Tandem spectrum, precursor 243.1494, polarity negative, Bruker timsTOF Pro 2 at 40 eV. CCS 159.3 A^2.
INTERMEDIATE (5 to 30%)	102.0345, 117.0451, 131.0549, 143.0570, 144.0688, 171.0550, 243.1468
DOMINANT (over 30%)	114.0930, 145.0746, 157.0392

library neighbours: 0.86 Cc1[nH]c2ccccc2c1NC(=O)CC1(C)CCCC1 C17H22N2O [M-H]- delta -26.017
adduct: [M-H]-
neutral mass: 244.1576
formula: C15H20N2O
fragments: 157.0392 C9H5N2O-; 145.0746 C9H9N2-; 114.0930 C6H12NO-
smiles: Cc1[nH]c2ccccc2c1NC(=O)CC(C)(C)C
name: 3,3-dimethyl-N-(2-methyl-1H-indol-3-yl)butanamide
